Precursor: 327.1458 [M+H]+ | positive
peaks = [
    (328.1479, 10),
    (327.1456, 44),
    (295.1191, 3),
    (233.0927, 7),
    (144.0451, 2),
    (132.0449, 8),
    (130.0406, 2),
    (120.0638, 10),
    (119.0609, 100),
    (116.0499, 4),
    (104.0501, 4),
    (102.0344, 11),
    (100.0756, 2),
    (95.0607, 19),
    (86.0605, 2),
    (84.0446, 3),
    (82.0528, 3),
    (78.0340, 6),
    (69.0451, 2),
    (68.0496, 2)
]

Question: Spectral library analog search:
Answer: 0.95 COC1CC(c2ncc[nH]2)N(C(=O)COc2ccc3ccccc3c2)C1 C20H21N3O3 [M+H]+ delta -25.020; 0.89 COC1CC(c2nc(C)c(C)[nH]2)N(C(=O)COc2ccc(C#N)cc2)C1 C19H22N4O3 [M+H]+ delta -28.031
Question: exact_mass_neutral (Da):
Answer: 326.1379
Question: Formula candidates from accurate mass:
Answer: C17H18N4O3 (+1.9 ppm), C12H19ClN8O (+4.6 ppm), C15H15FN8 (-5.7 ppm), C12H24FN2O5P (-6.6 ppm), C13H24ClFN2O4 (-7.2 ppm); 45 CHNOPSFCl formulas within 10 ppm
Question: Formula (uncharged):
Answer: C17H18N4O3
Question: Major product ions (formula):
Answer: 233.0927 C12H13N2O3+; 132.0449 C8H6NO+; 119.0609 C7H7N2+; 116.0499 C8H6N+; 104.0501 C7H6N+; 102.0344 C7H4N+; 95.0607 C5H7N2+; 78.0340 C5H4N+
Question: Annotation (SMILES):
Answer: COC1CC(c2ncc[nH]2)N(C(=O)COc2ccc(C#N)cc2)C1
Question: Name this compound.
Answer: 4-{2-[(2S,4R)-2-(1H-imidazol-2-yl)-4-methoxypyrrolidin-1-yl]-2-oxoethoxy}benzonitrile
Question: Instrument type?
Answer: Bruker timsTOF Pro 2
Question: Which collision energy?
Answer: stepped 20/40/60 eV
Question: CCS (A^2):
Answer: 176.2
